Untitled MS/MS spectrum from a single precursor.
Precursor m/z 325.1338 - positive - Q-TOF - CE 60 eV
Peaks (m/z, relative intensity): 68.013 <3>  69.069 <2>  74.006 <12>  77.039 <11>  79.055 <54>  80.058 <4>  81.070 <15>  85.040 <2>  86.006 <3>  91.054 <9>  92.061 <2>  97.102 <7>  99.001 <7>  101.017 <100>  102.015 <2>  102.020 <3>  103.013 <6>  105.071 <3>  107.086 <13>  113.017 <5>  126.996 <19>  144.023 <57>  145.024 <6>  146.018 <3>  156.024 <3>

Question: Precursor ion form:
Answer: [M+H]+
Question: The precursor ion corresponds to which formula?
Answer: C14H21N4O3S+
Question: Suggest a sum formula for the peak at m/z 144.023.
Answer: C4H6N3OS+
Question: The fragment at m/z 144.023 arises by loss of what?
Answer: C10H15NO2
Question: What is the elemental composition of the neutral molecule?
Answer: C14H20N4O3S
Question: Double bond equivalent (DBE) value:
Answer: 7
Question: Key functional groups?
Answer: amide, thiazole
Question: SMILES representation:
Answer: NC(=O)c1cnc(NC(=O)CNC(=O)CCC2CCCC2)s1
Question: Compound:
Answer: 2-[2-(3-cyclopentylpropanamido)acetamido]-1,3-thiazole-5-carboxamide
